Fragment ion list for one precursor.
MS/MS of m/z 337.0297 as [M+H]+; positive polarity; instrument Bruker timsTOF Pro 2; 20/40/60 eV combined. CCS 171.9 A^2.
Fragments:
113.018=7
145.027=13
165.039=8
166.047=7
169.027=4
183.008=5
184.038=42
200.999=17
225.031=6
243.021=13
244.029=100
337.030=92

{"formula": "C12H11F3N2O2S2", "smiles": "CCS(=O)(=O)Nc1ncc(Cc2ccc(F)c(F)c2F)s1", "name": "N-{5-[(2,3,4-trifluorophenyl)methyl]-1,3-thiazol-2-yl}ethane-1-sulfonamide"}
